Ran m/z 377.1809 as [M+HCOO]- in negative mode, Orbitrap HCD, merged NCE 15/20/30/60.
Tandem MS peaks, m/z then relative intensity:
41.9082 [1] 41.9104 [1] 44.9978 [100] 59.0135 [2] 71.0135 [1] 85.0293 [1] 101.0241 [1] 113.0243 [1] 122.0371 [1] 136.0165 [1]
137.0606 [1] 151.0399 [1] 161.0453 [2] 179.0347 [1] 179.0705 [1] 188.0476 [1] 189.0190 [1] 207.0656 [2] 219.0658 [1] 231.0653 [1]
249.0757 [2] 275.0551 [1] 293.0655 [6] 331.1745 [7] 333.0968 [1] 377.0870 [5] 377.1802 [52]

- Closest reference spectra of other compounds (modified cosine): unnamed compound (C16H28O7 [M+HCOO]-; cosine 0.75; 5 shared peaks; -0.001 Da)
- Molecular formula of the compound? C16H28O7
- Main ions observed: 331.1745 C16H27O7-; 44.9978 CHO2-
- Suggested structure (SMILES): CC1(C)OC2(C)CCC1CC2OC1OC(CO)C(O)C(O)C1O
- Name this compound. (1R,4S,6R)-1,3,3-Trimethyl-2-oxabicyclo[2.2.2]oct-6-yl beta-D-glucopyranoside
- What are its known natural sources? Atractylodes lancea, Atractylodes japonica, Salvia officinalis and 1 more
